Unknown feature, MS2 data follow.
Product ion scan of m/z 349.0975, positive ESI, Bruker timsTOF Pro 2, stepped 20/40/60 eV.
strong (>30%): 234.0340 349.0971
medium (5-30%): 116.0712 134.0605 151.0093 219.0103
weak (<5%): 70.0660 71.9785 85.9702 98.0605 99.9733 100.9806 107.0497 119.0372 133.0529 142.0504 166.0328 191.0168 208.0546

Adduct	[M+H]+
Neutral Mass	348.0892
Fragments	234.0340 C10H8N3O2S+, 208.0546 C9H10N3OS+, 116.0712 C5H10NO2+, 98.0605 C5H8NO+
Diagnostic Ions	70.0660 = pyrrolinium (proline/pyrrolidine immonium)
Formula	C15H16N4O4S
Groups	carboxylic acid; methoxy; urea; benzene ring; pyrrolidine
Name	1-{[5-(2-methoxyphenyl)-1,3,4-thiadiazol-2-yl]carbamoyl}pyrrolidine-3-carboxylic acid
Smiles	COc1ccccc1-c1nnc(NC(=O)N2CCC(C(=O)O)C2)s1
